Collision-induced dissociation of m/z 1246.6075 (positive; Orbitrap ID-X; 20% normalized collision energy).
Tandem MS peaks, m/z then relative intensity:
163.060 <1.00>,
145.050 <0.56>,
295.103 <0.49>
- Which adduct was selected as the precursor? [M+NH4]+
- What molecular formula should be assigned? C56H92O29
- Connectivity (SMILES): O1C(CO)C(OC2OC(CO)C(O)C(OC3OCC(O)C(O)C3O)C2OC2OC(CO)C(O)C(OC3OC(CO)C(O)C(O)C3O)C2O)C(O)C(O)C1OC1CC2CCC3C(CCC4(C)C3C(O)C3OC5(CCC(C)CO5)C(C)C34)C2(C)CC1O
- Which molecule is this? Digitonin
